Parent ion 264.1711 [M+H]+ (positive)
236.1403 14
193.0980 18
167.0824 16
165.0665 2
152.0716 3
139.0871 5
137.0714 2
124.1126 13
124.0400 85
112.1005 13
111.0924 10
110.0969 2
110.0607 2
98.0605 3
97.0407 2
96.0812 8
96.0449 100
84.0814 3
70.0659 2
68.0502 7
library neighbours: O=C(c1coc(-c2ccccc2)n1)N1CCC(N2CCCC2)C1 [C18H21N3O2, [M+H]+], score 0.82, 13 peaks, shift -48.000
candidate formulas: C7H21N9S (-0.9 ppm), C14H21N3O2 (+1.7 ppm), C9H22ClN7 (+4.9 ppm); 7 CHNOPSFCl formulas within 10 ppm
formula: C14H21N3O2
fragments: 236.1403 C12H18N3O2+, 193.0980 C10H13N2O2+, 167.0824 C8H11N2O2+, 124.1126 C8H14N+, 124.0400 C6H6NO2+, 112.1005 C6H12N2+, 111.0924 C6H11N2+, 96.0449 C5H6NO+
neutral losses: C2H4 (ethylene) to 236.1403; C4H9N (pyrrolidine) to 193.0980
groups: amide; tertiary amine; pyrrolidine
smiles: C1C(N2CCCC2)CCN1C(=O)c1oc(C)nc1C
name: 1'-(2,4-dimethyl-1,3-oxazole-5-carbonyl)-1,3'-bipyrrolidine
instrument: Bruker timsTOF Pro 2
collision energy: 40 eV
ccs: 161.2
